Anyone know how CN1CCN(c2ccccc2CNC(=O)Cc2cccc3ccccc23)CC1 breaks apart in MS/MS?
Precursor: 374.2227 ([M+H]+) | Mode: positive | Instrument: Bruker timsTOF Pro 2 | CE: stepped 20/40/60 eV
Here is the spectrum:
BEGIN PEAKS
(70.065,0.15)
(91.054,0.06)
(118.065,0.15)
(120.081,0.04)
(130.066,0.06)
(131.073,0.11)
(141.070,0.15)
(146.097,0.37)
(174.116,0.17)
(177.139,0.24)
(189.139,0.47)
(374.223,1.00)
END PEAKS
